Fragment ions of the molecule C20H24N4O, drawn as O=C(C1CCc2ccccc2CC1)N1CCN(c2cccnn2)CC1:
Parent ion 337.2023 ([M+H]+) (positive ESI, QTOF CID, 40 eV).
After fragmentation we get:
s > 30 %: 145.102 [C11H13+], 165.114 [C8H13N4+]. m 5–30 %: 91.055 [C7H7+], 105.071 [C8H9+], 117.071 [C9H9+], 122.072 [C6H8N3+], 130.079 [C10H10+], 148.088 [C8H10N3+].
Ion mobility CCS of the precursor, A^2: 188.8
